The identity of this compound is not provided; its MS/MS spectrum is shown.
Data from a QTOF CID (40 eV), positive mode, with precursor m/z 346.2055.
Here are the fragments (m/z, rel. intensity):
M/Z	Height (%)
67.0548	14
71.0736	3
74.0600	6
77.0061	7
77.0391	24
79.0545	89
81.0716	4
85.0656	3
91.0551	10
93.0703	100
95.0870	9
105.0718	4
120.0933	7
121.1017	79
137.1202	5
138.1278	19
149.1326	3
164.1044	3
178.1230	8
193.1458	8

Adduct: [M+H]+
Precursor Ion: C17H32NO4S+
Formula: C17H31NO4S
Name: N-{3-ethoxyspiro[3.5]nonan-1-yl}-2-(propane-2-sulfonyl)propanamide
Smiles: CCOC1CC(NC(=O)C(C)S(=O)(=O)C(C)C)C12CCCCC2
